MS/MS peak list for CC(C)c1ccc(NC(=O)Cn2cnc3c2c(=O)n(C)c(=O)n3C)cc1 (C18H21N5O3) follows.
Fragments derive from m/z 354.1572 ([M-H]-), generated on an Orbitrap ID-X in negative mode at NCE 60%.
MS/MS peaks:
- STRONG (above 30% of base peak): 179.0568 [C7H7N4O2-], 164.0334 [C6H4N4O2-]
- MEDIUM (5-30%): 136.0511, 122.0355
- WEAK (below 5%): 79.0297
